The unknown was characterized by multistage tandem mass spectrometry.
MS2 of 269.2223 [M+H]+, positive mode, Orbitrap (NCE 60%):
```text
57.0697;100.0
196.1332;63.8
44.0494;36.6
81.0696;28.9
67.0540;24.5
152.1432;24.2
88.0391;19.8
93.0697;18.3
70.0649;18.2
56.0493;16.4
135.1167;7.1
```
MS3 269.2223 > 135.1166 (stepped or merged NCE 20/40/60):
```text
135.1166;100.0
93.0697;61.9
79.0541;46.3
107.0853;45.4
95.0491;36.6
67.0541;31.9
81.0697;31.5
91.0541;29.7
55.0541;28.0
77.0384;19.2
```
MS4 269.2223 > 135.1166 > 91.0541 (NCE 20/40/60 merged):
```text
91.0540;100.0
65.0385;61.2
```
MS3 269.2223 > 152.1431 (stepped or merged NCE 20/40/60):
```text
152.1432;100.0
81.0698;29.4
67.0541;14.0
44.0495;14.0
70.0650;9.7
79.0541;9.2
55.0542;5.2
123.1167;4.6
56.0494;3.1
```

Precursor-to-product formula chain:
C15H29N2O2+ -(C5H14N2O2)-> C10H15+ -(C3H8)-> C7H7+
C15H29N2O2+ -(C5H11NO2)-> C10H18N+
What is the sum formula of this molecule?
C15H28N2O2
Tentative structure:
CC(C)(C)OC(=O)N1CCC2(CCC(N)CC2)CC1
